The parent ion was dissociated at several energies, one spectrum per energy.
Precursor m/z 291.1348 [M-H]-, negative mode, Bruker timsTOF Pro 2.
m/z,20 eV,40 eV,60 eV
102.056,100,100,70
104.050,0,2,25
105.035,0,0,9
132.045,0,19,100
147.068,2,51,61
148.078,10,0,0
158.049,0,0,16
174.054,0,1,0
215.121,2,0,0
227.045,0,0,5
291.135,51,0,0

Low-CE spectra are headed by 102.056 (C4H8NO2-); high-CE spectra are headed by 132.045 (C8H6NO-).
1. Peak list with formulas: 158.049 C9H6N2O-, 148.078 C9H10NO-, 132.045 C8H6NO-, 104.050 C7H6N-, 102.056 C4H8NO2-
2. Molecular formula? C15H20N2O4
3. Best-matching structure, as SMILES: COC(=O)C(C)(C)NC(=O)Cc1ccc(NC(C)=O)cc1
